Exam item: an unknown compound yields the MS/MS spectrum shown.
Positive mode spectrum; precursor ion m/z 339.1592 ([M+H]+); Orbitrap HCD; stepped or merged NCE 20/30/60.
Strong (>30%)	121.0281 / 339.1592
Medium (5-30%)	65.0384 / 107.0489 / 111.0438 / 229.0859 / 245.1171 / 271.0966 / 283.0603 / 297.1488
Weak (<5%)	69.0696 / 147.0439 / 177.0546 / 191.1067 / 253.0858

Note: [M+H]+ assumed; M = 339.1592 - 1.0073 = 338.1519 Da.
With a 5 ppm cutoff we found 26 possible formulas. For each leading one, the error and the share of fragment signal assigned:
C21H22O4 +0.3 ppm, 97%
C14H22N6O2S -1.7 ppm, 84%
C15H23N4O3P +3.4 ppm, 90%
C14H19FN6O3 +4.9 ppm, 90%
C21H22O4 was retained as the molecular formula: +0.3 ppm, RDBE 11, best fragment agreement.
Subformula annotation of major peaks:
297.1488 C19H21O3+, loss of C2H2O
271.0966 C16H15O4+, loss of C5H8
229.0859 C14H13O3+, loss of C7H10O
121.0281 C7H5O2+, loss of C14H18O2
111.0438 C6H7O2+, loss of C15H16O2
107.0489 C7H7O+, loss of C14H16O3
65.0384 C5H5+, loss of C16H18O4
Each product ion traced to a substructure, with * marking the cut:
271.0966 *c1cc(C=CC(=O)c2ccc(OC)cc2)c(O)cc1O
229.0859 *C(=O)C=Cc1cc(C(C)(C)C=C)c(O)cc1O
121.0281 *Oc1ccc(C(*)=O)cc1
111.0438 *c1cc(*)c(O)cc1O
Assigned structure C=CC(C)(C)c1cc(C=CC(=O)c2ccc(OC)cc2)c(O)cc1O; molecular formula C21H22O4.
